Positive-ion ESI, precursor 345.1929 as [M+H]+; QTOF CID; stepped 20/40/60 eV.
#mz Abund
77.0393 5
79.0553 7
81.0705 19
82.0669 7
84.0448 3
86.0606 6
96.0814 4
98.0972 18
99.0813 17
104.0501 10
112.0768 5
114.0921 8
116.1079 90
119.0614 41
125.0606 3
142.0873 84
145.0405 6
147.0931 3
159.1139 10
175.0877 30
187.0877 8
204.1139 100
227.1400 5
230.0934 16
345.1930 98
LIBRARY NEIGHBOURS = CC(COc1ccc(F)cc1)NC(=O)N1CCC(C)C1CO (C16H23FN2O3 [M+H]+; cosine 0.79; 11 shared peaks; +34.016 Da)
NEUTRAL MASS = 344.1848
FORMULA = C18H24N4O3
NAME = 2-(hydroxymethyl)-3-methyl-N-[2-(3-phenyl-1,2,4-oxadiazol-5-yl)propyl]pyrrolidine-1-carboxamide
SMILES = CC(CNC(=O)N1CCC(C)C1CO)c1nc(-c2ccccc2)no1
